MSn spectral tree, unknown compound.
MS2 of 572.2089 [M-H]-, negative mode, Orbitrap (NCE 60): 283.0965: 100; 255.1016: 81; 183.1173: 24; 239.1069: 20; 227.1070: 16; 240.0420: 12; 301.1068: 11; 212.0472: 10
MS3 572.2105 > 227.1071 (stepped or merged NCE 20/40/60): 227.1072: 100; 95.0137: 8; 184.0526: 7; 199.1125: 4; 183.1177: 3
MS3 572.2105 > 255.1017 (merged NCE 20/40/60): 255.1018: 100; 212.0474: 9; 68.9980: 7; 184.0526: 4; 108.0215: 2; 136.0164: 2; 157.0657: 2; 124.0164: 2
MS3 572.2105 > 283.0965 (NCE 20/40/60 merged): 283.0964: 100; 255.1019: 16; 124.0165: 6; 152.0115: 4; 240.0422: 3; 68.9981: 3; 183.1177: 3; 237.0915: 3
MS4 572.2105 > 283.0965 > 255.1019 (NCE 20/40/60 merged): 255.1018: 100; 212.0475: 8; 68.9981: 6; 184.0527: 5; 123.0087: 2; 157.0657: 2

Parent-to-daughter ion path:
C33H34NO6S- -(C18H19NO4S)-> C15H15O2-
C33H34NO6S- -(C17H19NO3S)-> C16H15O3-
C33H34NO6S- -(C16H19NO2S)-> C17H15O4- -(CO)-> C16H15O3-
{"formula": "C33H35NO6S", "class": "Benzenoids > Benzene and substituted derivatives > Anilides", "name": "TW-37", "smiles": "CC(C)c1ccccc1Cc1cc(C(=O)Nc2ccc(S(=O)(=O)c3ccccc3C(C)(C)C)cc2)c(O)c(O)c1O"}
